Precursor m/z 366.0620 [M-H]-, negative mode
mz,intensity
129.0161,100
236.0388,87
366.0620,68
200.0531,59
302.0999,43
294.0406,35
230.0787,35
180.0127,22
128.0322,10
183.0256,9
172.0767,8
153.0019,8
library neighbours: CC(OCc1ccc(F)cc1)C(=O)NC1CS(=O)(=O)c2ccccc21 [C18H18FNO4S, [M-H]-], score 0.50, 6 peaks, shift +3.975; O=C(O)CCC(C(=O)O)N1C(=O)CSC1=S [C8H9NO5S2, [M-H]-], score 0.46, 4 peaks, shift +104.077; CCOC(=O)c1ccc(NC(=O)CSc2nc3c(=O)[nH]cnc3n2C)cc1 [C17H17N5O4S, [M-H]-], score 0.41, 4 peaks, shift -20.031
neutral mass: 367.0690
formula: C17H15F2NO4S
fragments: 302.0999 C17H14F2NO2-, 294.0406 C14H10F2NO2S-, 236.0388 C11H10NO3S-, 230.0787 C14H10F2N-, 200.0531 C9H8F2NO2-, 180.0127 C8H6NO2S-, 172.0767 C11H10NO-, 129.0161 C6H3F2O-
smiles: CC(Oc1ccc(F)c(F)c1)C(=O)NC1CS(=O)(=O)c2ccccc21
instrument: Bruker timsTOF Pro 2
collision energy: 20 eV
ccs: 179.4
